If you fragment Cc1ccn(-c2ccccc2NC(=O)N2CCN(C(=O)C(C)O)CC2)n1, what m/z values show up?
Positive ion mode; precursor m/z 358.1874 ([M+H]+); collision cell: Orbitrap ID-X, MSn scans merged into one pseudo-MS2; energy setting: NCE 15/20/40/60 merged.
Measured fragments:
MZ 42.0339 INT 4 [C2H4N+]
MZ 51.0229 INT 3 [C4H3+]
MZ 77.0386 INT 6 [C6H5+]
MZ 87.0916 INT 5 [C4H11N2+]
MZ 89.0387 INT 3
MZ 90.0339 INT 8 [C6H4N+]
MZ 95.0491 INT 4 [C6H7O+]
MZ 104.0495 INT 15 [C7H6N+]
MZ 116.0496 INT 2
MZ 117.0574 INT 7
MZ 131.0605 INT 25 [C8H7N2+]
MZ 132.0445 INT 3 [C8H6NO+]
MZ 145.0761 INT 6 [C9H9N2+]
MZ 155.0604 INT 4 [C10H7N2+]
MZ 159.0553 INT 6 [C9H7N2O+]
MZ 159.1129 INT 4 [C7H15N2O2+]
MZ 160.0506 INT 3
MZ 173.0712 INT 6 [C10H9N2O+]
MZ 200.0819 INT 100 [C11H10N3O+]
